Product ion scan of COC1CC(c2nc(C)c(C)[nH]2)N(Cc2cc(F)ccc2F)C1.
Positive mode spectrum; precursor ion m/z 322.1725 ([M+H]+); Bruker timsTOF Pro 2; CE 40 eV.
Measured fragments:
    Peak m/z  rel. int. %        label
     97.0768           32      C5H9N2+
    109.0769            3
    123.0927            2
    127.0363          100      C7H5F2+
    135.0928            7
    147.0928           10
    194.0787           71   C11H10F2N+
    226.1049           37  C12H14F2NO+
